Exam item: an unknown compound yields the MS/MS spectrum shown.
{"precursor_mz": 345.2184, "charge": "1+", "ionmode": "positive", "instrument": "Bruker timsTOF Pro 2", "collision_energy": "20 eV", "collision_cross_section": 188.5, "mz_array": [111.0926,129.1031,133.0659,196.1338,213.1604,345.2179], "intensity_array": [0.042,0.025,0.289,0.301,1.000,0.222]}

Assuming [M+H]+, what neutral mass results? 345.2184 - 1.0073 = 344.2111 Da.
There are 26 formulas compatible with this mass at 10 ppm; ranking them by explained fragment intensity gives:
C13H28N8OS +1.3 ppm, 100%
C20H28N2O3 +3.3 ppm, 100%
C14H29N6O2P +6.3 ppm, 100%
C15H26F2N6O -7.2 ppm, 100%
C13H25FN8O2 +7.8 ppm, 100%
Parsimony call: C20H28N2O3 (+3.3 ppm, RDBE 8) beats C13H28N8OS, which covers the fragments equally but needs more heteroatom kinds.
Here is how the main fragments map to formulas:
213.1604 C11H21N2O2+, loss of C9H8O
196.1338 C11H18NO2+, loss of C9H11NO
133.0659 C9H9O+, loss of C11H20N2O2
111.0926 C6H11N2+, loss of C14H18O3
Substructures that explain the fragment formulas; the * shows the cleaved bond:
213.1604 *NC(=O)C1CCCN(C(=O)C(C)(C)C)C1
196.1338 *C(=O)C1CCCN(C(=O)C(C)(C)C)C1
133.0659 *C1CCc2c(O)cccc21
Assigned: 1-(2,2-dimethylpropanoyl)-N-(4-hydroxy-2,3-dihydro-1H-inden-1-yl)piperidine-3-carboxamide / C20H28N2O3 / C1C(C(=O)NC2CCc3c(O)cccc32)CCCN1C(=O)C(C)(C)C
